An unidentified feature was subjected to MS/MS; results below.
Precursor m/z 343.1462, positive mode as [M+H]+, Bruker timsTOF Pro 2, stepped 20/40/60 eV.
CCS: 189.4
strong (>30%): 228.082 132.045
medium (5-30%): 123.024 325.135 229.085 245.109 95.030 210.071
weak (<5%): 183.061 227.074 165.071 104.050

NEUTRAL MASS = 342.1380
PRECURSOR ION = C19H20FN2O3+
FRAGMENTS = 325.135 C19H18FN2O2+, 245.109 C14H14FN2O+, 228.082 C14H11FNO+, 227.074 C14H10FNO+, 210.071 C14H9FN+, 132.045 C8H6NO+, 123.024 C7H4FO+, 95.030 C6H4F+
NEUTRAL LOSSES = H2O (water) to 325.135
FORMULA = C19H19FN2O3
RDBE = 11
GROUPS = amide; alcohol; benzene ring; aryl fluoride
SMILES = O=C(Nc1cccc(CNC(=O)C2(O)CCC2)c1)c1cccc(F)c1
NAME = 3-fluoro-N-(3-{[(1-hydroxycyclobutyl)formamido]methyl}phenyl)benzamide
